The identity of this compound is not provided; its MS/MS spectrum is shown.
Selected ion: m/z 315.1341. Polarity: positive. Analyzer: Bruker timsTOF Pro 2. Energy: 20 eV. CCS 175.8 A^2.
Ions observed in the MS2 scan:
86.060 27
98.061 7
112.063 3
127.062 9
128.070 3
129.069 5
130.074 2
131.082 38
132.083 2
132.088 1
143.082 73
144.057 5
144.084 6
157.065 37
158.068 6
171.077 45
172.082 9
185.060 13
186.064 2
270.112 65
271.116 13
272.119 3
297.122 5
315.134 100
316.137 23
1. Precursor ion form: [M+H]+
2. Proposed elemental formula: C17H18N2O4
3. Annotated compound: 4-[2-(naphthalen-2-yloxy)acetyl]morpholine-2-carboxamide
4. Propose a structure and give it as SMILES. c1cccc2ccc(OCC(=O)N3CCOC(C(N)=O)C3)cc12
